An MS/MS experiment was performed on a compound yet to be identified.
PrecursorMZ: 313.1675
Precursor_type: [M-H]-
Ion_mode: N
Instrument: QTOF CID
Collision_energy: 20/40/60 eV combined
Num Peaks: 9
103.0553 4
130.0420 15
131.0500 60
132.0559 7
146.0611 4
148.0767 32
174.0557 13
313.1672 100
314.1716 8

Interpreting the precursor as [M-H]- gives M = 313.1675 + 1.0073, i.e. 314.1748 Da.
28 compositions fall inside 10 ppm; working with C17H22N4O2 (+1.6 ppm; RDBE 9).
Fragment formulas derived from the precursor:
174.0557 C10H8NO2-, loss of C7H13N3
148.0767 C9H10NO-, loss of C8H11N3O
131.0500 C9H7O-, loss of C8H14N4O
130.0420 C7H4N3-, loss of C10H17NO2
103.0553 C8H7-, loss of C9H14N4O2
Interpreted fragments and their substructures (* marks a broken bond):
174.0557 *C(=O)NC1CCc2c(O)cccc21
148.0767 *NC1CCc2c(O)cccc21
131.0500 *C1CCc2c(O)cccc21
The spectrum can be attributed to 1-(4-hydroxy-2,3-dihydro-1H-inden-1-yl)-3-[1-(2-methylpropyl)-1H-pyrazol-4-yl]urea, C17H22N4O2, CC(C)Cn1cc(NC(=O)NC2CCc3c(O)cccc32)cn1.
